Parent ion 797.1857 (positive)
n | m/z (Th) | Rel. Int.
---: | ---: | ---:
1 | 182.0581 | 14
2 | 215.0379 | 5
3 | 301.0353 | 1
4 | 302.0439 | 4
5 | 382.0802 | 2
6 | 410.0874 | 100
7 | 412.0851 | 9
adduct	[2M+Na]+
formula	C15H16F3N5O2S
instrument	Bruker timsTOF Pro 2
collision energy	stepped 20/40/60 eV
ccs	266.2
